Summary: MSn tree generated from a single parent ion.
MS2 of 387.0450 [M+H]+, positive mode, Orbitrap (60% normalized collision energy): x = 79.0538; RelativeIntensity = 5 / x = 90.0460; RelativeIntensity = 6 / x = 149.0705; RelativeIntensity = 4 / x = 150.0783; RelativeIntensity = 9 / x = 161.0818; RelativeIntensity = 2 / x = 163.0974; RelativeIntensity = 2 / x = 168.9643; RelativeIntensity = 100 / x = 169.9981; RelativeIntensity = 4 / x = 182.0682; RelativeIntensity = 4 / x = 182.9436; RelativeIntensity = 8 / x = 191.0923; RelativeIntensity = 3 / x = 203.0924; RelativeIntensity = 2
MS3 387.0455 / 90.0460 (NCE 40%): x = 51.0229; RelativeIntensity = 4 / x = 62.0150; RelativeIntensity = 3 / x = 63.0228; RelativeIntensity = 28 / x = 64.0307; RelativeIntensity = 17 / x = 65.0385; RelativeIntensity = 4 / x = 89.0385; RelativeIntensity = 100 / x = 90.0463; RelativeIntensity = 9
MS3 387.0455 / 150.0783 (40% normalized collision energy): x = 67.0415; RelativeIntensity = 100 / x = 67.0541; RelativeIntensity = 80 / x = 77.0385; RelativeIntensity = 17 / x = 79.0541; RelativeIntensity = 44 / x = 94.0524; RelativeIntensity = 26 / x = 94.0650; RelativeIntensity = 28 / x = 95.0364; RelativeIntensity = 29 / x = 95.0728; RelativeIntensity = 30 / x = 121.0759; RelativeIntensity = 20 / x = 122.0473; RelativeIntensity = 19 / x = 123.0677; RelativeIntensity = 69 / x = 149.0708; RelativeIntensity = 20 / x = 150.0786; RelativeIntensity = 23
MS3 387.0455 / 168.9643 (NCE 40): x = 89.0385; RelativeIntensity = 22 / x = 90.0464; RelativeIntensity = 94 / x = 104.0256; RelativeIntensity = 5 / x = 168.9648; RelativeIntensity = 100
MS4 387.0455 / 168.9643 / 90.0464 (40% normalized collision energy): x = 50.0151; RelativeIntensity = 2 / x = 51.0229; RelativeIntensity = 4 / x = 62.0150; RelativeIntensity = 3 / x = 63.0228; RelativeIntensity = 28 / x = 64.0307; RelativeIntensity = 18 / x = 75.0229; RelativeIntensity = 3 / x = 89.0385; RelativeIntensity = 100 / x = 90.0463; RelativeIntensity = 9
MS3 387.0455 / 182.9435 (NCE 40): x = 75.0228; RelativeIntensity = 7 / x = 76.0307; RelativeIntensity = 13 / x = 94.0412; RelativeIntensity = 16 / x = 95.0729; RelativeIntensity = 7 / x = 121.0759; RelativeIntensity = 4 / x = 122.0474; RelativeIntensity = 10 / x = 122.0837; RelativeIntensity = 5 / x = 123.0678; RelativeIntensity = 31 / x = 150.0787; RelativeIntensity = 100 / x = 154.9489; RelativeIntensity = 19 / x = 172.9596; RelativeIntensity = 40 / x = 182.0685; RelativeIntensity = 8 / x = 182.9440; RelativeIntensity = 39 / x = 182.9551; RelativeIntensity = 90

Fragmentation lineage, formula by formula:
C17H16BrN4O2+, minus C10H10BrN4O2 gives C7H6+
C17H16BrN4O2+, minus C10H10N4O2 gives C7H6Br+, minus Br gives C7H6+
C17H16BrN4O2+, minus C10H12N4O gives C7H4BrO+
Composition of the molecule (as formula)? C17H15BrN4O2. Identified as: 4-[2-(4-bromophenyl)-2-oxoethyl]-5,6,7,8-tetrahydro[1,2,4]triazolo[5,1-b]quinazolin-9(4H)-one. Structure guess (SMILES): O=C(Cn1c2c(c(=O)n3ncnc13)CCCC2)c1ccc(Br)cc1.
